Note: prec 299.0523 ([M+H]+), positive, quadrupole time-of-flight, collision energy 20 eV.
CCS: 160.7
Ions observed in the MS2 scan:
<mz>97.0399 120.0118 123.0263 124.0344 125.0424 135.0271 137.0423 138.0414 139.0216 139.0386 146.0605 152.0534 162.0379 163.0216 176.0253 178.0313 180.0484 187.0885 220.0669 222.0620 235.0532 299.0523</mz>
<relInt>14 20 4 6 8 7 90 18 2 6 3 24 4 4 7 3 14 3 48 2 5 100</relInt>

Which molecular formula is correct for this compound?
C12H14N2O3S2
Predicted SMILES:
Cc1cccc(SCc2nc(CS(C)(=O)=O)no2)c1
What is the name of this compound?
3-(methanesulfonylmethyl)-5-{[(3-methylphenyl)sulfanyl]methyl}-1,2,4-oxadiazole
